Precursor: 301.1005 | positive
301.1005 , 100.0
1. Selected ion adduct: [M+H]+
2. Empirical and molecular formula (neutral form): C16H16N2O2S
3. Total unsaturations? 10
4. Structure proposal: CCOc1ccc(-c2c(C)sc3nc(=O)cc(C)n23)cc1
5. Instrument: Orbitrap ID-X
6. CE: NCE 20
